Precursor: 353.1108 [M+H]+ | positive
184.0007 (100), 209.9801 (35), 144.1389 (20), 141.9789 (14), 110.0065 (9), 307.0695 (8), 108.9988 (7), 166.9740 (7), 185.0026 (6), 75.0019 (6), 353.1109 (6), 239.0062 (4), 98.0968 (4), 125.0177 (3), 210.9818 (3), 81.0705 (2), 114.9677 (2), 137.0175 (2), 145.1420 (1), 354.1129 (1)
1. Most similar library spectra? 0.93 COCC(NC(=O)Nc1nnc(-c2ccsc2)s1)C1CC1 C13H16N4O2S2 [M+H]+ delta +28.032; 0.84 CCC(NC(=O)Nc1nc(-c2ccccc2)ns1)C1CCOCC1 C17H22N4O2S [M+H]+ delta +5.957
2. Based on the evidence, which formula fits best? C15H20N4O2S2
3. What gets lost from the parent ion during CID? C2H6O (ethanol) to 307.0695
4. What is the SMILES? CCOC1CC(CCNC(=O)Nc2nnc(-c3ccsc3)s2)C1
5. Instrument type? Bruker timsTOF Pro 2
6. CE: 20/40/60 eV combined
7. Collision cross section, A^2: 193.3
